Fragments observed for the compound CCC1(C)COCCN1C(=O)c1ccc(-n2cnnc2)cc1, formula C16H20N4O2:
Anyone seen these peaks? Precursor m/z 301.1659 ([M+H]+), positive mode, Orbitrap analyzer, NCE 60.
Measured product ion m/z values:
# Strong (over 30%)
145.063 231.088
# Medium (5 to 30%)
159.079 177.053 203.092 213.077
# Weak (up to 5%)
116.049 174.066 201.077 215.092 301.166
